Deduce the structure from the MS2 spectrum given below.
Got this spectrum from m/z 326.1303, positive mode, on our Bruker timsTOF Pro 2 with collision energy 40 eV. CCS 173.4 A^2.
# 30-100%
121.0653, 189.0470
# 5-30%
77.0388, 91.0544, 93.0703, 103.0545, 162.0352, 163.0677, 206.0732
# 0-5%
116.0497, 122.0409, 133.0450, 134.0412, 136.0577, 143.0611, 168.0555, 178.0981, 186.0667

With [M+H]+ as the ion type, we get M = 326.1303 - 1.0073 = 325.1230.
Got 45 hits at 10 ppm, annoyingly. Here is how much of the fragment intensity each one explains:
C11H16FN9S -1.0 ppm, 100%
C18H16FN3O2 +1.1 ppm, 100%
C15H17F2N3O3 -2.4 ppm, 100%
Spectrum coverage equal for C18H16FN3O2 and C11H16FN9S. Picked C18H16FN3O2, +1.1 ppm, RDBE 12.
Going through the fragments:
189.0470 C10H6FN2O+, loss of C8H11NO
163.0677 C9H8FN2+, loss of C9H9NO2
121.0653 C8H9O+, loss of C10H8FN3O
103.0545 C8H7+, loss of C10H10FN3O2
77.0388 C6H5+, loss of C12H12FN3O2; phenyl
This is 3-(2-fluorophenyl)-N-[1-(3-hydroxyphenyl)ethyl]-1H-pyrazole-4-carboxamide (C18H16FN3O2): CC(NC(=O)c1c[nH]nc1-c1ccccc1F)c1cccc(O)c1
